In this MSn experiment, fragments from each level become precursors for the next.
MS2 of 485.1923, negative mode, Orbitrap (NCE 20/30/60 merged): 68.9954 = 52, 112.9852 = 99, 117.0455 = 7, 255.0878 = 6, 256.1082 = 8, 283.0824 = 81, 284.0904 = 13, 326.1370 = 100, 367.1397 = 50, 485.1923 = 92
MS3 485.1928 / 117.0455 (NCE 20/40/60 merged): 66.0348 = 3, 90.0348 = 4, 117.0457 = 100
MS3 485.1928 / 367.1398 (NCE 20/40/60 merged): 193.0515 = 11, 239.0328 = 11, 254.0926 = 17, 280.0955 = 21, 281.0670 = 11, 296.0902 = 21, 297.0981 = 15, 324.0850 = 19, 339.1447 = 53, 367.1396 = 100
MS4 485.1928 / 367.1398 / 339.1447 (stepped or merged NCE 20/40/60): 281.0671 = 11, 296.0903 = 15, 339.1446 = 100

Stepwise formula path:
C26H25N6O4-, minus C19H20N4O4 gives C7H5N2-
C26H25N6O4-, minus C7H6N2 gives C19H19N4O4-, minus CO gives C18H19N4O3-
Ion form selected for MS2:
[M-H]-
Best-fit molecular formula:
C26H26N6O4
What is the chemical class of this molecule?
Imidazopyrimidines / Purines and purine derivatives
SMILES:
CCCn1c(=O)c2[nH]c(-c3ccc(OCC(=O)Nc4ccc(C#N)cc4)cc3)nc2n(CCC)c1=O
